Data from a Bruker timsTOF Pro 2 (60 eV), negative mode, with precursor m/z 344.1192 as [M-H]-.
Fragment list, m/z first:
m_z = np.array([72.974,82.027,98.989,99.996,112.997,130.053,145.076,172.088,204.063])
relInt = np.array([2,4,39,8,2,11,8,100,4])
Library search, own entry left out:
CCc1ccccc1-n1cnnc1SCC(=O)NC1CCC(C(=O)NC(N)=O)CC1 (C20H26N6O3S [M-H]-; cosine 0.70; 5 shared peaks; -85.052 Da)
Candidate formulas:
C16H19N5O2S (+1.5 ppm), C14H24N3O3PS (-3.3 ppm), C11H20ClN9S (+4.0 ppm), C13H18ClF2N7 (-4.5 ppm), C16H24FNO2S2 (+9.4 ppm); 66 CHNOPSFCl formulas within 10 ppm
Q: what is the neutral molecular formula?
C16H19N5O2S
For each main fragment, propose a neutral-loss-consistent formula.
172.088 C10H10N3-, 99.996 C2H2N3S-
SMILES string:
CCc1ccccc1-n1cnnc1SCC(=O)NC1CNC(=O)C1
